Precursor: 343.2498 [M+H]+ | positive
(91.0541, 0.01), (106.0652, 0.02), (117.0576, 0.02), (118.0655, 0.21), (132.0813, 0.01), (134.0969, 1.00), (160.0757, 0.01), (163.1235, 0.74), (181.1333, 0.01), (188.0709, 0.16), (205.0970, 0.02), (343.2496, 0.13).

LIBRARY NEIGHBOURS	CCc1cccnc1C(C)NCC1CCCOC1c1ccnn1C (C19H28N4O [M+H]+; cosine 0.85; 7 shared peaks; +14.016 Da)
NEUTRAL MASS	342.2420
CANDIDATE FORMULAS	C12H32ClFN8 (+0.8 ppm), C20H30N4O (+1.6 ppm), C20H38S2 (+3.0 ppm), C13H27FN10 (+6.1 ppm); 14 CHNOPSFCl formulas within 10 ppm
FORMULA	C20H30N4O
SMILES	CCc1cccnc1C(C)NCC1CCCOC1c1cnn(CC)c1
INSTRUMENT	Bruker timsTOF Pro 2
COLLISION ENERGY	20/40/60 eV combined
CCS	187.1
